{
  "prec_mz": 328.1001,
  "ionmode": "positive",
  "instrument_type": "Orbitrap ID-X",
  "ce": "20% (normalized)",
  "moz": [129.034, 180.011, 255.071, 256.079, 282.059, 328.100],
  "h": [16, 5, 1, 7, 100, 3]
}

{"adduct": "[M+H]+", "formula": "C18H17NO3S", "smiles": "CCOC(=O)c1c(NC(=O)C#Cc2ccccc2)sc(C)c1C"}
